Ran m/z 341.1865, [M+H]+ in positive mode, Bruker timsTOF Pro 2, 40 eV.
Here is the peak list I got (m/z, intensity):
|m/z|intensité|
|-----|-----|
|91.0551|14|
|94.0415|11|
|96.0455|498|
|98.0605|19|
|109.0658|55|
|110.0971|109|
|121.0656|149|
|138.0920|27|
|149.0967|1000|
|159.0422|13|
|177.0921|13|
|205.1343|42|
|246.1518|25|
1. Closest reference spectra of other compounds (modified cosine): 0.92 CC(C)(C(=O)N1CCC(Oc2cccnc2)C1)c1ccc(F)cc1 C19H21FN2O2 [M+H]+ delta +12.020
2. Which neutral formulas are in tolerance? C20H24N2O3 (+1.6 ppm), C16H28F3O2P (+3.9 ppm), C15H24F4N2O2 (+5.4 ppm), C13H29N2O6P (+8.5 ppm); 42 CHNOPSFCl formulas within 10 ppm
3. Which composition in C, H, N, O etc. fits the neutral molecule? C20H24N2O3
4. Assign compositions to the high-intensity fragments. 149.0967 C10H13O+; 121.0656 C8H9O+; 110.0971 C7H12N+; 109.0658 C7H9O+; 96.0455 C5H6NO+
5. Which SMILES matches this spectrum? COc1ccc(C(C)(C)C(=O)N2CCC(Oc3cccnc3)C2)cc1
6. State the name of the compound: 2-(4-methoxyphenyl)-2-methyl-1-[3-(pyridin-3-yloxy)pyrrolidin-1-yl]propan-1-one
